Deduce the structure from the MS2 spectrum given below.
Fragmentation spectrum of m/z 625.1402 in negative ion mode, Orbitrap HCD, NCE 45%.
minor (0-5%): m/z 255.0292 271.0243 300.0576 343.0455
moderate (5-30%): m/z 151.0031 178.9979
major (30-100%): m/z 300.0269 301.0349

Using [M-H]-, the arithmetic 625.1402 + 1.0073 gives 626.1475 Da for M.
Even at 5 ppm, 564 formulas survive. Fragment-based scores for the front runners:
C30H20F2N8O6 +0.1 ppm, 100%
C21H31FN6O11S2 -0.2 ppm, 100%
C32H23F5N2O6 -0.2 ppm, 100%
C32H32ClO9P +0.4 ppm, 100%
C27H30O17 -1.3 ppm, 99%
Result: C27H30O17 (-1.3 ppm, RDBE 13). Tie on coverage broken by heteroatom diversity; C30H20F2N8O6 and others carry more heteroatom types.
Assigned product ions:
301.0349 C15H9O7-, loss of C12H20O10
300.0269 C15H8O7-, loss of C12H21O10
271.0243 C14H7O6-, loss of C13H22O11
151.0031 C7H3O4-, loss of C20H26O13; flavonoid A-ring RDA ion (1,3A-)
State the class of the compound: Flavonoids
Natural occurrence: Vicia faba, Vachellia tortilis and others
The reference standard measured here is Quercetin 3-gentiobioside, C27H30O17, O=c1c(OC2OC(COC3OC(CO)C(O)C(O)C3O)C(O)C(O)C2O)c(-c2ccc(O)c(O)c2)oc2cc(O)cc(O)c12.
